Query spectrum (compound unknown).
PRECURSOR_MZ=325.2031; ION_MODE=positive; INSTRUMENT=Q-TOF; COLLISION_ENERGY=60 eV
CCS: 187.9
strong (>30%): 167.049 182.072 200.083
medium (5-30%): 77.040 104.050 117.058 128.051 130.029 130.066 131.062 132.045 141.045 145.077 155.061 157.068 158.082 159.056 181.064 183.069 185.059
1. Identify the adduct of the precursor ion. [M+H]+
2. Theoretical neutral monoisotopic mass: 324.1950
3. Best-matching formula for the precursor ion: C19H25N4O+
4. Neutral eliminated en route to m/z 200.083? C8H15N
5. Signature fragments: 77.040 = phenyl
6. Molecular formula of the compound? C19H24N4O
7. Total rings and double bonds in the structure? 10
8. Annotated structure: Cn1cc(NC(=O)N2CCC3(CCCC3)C2)c(-c2ccccc2)n1
